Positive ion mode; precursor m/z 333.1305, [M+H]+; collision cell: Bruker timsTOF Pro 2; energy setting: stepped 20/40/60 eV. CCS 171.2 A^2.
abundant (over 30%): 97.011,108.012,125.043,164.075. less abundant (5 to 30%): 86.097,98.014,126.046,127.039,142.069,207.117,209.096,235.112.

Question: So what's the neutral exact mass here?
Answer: 332.1228
Question: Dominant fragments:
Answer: 164.075 C6H14NO2S+; 125.043 C7H9S+; 97.011 C5H5S+
Question: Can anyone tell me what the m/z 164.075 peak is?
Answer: C6H14NO2S+
Question: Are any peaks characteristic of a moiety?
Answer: 86.097 = leucine/isoleucine immonium
Question: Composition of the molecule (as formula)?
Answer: C14H24N2O3S2
Question: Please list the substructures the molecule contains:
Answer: amide; sulfonamide; thiophene
Question: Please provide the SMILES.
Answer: S(C)(=O)(=O)NC(C(=O)NC(C)Cc1cccs1)C(C)CC
